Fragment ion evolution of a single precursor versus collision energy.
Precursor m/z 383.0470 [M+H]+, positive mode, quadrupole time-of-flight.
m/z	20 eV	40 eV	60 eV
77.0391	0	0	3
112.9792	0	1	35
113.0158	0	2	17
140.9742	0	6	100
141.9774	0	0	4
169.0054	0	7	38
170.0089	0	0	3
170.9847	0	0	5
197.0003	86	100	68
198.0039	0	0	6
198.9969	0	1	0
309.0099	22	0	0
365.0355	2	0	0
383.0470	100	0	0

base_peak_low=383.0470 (C16H16ClN2O5S+); base_peak_high=140.9742 (C6H2ClO2+)
{"fragments": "309.0099 C13H10ClN2O3S+; 197.0003 C9H6ClO3+; 169.0054 C8H6ClO2+; 140.9742 C6H2ClO2+; 113.0158 C6H6Cl+; 112.9792 C5H2ClO+", "formula": "C16H15ClN2O5S", "smiles": "CCOC(=O)Cc1csc(NC(=O)c2cc(Cl)c3c(c2)OCCO3)n1"}
